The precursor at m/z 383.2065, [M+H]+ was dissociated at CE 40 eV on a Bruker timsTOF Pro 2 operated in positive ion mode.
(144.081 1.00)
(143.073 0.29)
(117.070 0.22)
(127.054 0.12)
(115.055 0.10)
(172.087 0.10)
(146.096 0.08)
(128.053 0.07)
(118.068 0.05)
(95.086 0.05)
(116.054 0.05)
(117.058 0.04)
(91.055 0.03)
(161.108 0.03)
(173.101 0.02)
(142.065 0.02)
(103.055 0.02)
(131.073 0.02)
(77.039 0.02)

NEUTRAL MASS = 382.1980
FORMULA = C19H25F3N4O
GROUPS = secondary amine, benzene ring, trifluoromethyl
NAME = {1-[2-(1H-1,2,3-triazol-1-yl)phenyl]ethyl}({[2-(2,2,2-trifluoroethoxy)cyclohexyl]methyl})amine
SMILES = CC(NCC1CCCCC1OCC(F)(F)F)c1ccccc1-n1ccnn1
